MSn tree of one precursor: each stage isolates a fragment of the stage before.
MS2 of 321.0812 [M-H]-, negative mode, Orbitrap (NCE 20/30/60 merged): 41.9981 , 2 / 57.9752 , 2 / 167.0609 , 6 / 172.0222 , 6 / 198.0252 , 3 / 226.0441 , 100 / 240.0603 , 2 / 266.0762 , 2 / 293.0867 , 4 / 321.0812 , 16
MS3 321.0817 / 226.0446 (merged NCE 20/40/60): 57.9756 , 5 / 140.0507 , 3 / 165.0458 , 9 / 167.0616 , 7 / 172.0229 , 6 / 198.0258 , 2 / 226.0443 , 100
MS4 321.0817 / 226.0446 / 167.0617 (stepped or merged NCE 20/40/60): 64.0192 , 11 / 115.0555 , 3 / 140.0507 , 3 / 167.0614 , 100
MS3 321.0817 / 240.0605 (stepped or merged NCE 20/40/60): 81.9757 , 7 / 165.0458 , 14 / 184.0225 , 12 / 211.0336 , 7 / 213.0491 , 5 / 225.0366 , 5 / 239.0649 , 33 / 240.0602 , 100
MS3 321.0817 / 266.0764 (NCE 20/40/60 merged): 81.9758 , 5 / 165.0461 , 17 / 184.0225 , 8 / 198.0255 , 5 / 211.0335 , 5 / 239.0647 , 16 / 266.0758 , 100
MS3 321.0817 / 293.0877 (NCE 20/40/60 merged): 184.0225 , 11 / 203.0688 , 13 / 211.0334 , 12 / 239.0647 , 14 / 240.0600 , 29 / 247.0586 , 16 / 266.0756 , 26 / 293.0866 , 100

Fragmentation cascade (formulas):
C17H13N4OS-, minus C5H5NO gives C12H8N3S-, minus CHNS gives C11H7N2-
C17H13N4OS-, minus C4H3NO gives C13H10N3S-
C17H13N4OS-, minus C2HNO gives C15H12N3S-
C17H13N4OS-, minus CO gives C16H13N4S-
formula	C17H14N4OS
smiles	Cc1ocnc1CNc1ncnc2sc(-c3ccccc3)cc12
